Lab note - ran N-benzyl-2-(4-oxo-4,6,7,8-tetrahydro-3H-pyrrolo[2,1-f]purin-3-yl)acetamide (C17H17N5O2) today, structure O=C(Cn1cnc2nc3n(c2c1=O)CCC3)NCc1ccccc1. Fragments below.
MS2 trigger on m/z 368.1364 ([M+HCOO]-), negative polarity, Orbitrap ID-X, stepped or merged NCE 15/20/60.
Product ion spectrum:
44.9976 100
161.0455 19
175.0613 17
322.1286 59
